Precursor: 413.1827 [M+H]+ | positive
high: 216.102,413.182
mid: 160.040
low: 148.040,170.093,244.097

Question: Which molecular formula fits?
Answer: C21H24N4O5
Question: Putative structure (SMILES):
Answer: CC(C)CC(C(=O)N1CCC2(CC1)NC(=O)NC2=O)N1C(=O)c2ccccc2C1=O
Question: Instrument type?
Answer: Bruker timsTOF Pro 2
Question: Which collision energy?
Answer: 20 eV
Question: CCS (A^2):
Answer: 199.7
